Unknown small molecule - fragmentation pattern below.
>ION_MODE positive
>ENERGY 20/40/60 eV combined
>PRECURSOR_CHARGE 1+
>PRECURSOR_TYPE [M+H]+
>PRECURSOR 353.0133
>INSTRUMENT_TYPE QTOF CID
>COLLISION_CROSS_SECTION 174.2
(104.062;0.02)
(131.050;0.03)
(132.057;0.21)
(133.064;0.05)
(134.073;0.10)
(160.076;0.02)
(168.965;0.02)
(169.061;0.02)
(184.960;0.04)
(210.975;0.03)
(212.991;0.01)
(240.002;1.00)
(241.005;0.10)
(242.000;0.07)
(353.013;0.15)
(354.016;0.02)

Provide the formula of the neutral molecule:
C14H13BrN2O4
Record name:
2-[(8-bromo-2,3,4,5-tetrahydro-1,4-benzoxazepin-4-yl)methyl]-1,3-oxazole-4-carboxylic acid
Annotated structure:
O=C(O)c1coc(CN2CCOc3cc(Br)ccc3C2)n1
